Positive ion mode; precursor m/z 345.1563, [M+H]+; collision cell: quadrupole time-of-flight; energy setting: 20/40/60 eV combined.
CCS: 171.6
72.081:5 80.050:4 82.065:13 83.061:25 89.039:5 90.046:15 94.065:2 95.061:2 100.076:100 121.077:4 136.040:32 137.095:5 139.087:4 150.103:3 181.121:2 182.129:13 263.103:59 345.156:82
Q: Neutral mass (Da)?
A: 344.1485
Q: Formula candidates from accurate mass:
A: C16H28Cl2F2O (+1.4 ppm), C17H20N4O4 (+1.7 ppm), C18H21FN4S (+5.6 ppm), C11H25ClN4O6 (+8.0 ppm); 61 CHNOPSFCl formulas within 10 ppm
Q: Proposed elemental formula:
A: C17H20N4O4
Q: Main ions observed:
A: 263.103 C13H15N2O4+; 136.040 C7H6NO2+; 100.076 C5H10NO+
Q: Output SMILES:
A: Cn1cc(C2(C)CN(C(=O)Cc3cccc([N+](=O)[O-])c3)CCO2)cn1
